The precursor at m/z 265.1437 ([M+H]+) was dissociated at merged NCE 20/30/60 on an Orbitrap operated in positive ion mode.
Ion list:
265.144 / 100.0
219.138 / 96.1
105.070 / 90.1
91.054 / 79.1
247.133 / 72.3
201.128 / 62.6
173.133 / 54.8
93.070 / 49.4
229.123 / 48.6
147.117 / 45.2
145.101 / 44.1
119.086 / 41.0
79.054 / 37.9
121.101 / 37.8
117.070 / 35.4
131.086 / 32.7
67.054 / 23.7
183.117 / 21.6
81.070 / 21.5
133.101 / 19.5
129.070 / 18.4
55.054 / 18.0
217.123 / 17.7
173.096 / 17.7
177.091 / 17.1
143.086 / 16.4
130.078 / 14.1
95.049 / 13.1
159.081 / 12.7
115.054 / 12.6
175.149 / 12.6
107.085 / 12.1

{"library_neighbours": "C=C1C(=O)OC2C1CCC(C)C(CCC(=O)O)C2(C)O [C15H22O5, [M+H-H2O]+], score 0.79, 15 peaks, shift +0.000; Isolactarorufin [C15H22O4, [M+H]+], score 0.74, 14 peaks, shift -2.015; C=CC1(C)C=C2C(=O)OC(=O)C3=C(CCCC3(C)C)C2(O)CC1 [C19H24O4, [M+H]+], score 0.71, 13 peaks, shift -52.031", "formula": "C15H20O4", "fragments": "247.133 C15H19O3+; 229.123 C15H17O2+; 219.138 C14H19O2+; 201.128 C14H17O+; 173.133 C13H17+; 105.070 C8H9+; 93.070 C7H9+; 91.054 C7H7+", "neutral_losses": "H2O (water) to 247.133, H4O2 (two waters) to 229.123, CH2O2 (formic acid (or H2O + CO)) to 219.138", "rdbe": "6", "class": "Terpene lactones", "np_class": "Terpenoids > Sesquiterpenoids", "smiles": "C=C1C(=O)OCC1CC=C(C)CC1CC(C)C(=O)O1", "name": "(4R)-3-methylidene-4-[(E)-3-methyl-4-(4-methyl-5-oxooxolan-2-yl)but-2-enyl]oxolan-2-one", "main_family": "Asteraceae"}
